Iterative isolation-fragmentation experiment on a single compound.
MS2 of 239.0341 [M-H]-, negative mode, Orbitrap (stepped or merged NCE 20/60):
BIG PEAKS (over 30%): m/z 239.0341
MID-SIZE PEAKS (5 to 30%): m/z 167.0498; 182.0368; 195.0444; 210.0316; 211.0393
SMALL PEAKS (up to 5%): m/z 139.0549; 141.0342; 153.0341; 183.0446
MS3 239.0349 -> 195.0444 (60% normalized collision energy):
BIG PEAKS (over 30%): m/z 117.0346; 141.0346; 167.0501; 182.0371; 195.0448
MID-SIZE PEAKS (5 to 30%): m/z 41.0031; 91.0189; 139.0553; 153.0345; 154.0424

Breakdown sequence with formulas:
C14H7O4- -(CO2)-> C13H7O2-
Formula	C14H8O4
Class	Anthracenes / Anthraquinones
Smiles	O=C1c2ccc(O)cc2C(=O)c2ccc(O)cc21
Name	2,6-Dihydroxyanthraquinone
